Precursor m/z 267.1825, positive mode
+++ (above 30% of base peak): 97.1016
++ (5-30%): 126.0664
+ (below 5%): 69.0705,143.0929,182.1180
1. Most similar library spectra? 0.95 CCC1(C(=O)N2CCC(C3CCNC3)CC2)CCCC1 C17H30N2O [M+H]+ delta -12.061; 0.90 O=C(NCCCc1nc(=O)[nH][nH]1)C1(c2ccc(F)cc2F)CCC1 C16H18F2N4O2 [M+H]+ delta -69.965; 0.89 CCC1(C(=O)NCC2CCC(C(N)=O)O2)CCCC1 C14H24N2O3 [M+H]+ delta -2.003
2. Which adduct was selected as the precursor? [M+H]+
3. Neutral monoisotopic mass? 266.1743
4. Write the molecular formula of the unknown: C13H22N4O2
5. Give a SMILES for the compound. CCC1(C(=O)NCc2nc(N(C)C)no2)CCCC1
6. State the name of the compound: N-{[3-(dimethylamino)-1,2,4-oxadiazol-5-yl]methyl}-1-ethylcyclopentane-1-carboxamide
7. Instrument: Bruker timsTOF Pro 2
8. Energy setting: 20/40/60 eV combined
9. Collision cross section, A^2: 164.1
